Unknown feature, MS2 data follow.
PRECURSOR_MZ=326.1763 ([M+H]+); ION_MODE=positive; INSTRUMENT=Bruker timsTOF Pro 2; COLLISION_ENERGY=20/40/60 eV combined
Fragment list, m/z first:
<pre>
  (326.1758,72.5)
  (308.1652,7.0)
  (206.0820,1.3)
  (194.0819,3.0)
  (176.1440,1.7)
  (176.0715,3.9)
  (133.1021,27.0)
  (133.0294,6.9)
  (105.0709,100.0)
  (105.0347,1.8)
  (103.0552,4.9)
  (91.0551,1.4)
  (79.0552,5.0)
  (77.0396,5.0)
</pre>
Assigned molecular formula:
C20H23NO3
Which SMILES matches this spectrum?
Cc1ccc(C(C)CN2CCOc3c(cccc3C(=O)O)C2)cc1
Name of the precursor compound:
4-[2-(4-methylphenyl)propyl]-2,3,4,5-tetrahydro-1,4-benzoxazepine-9-carboxylic acid
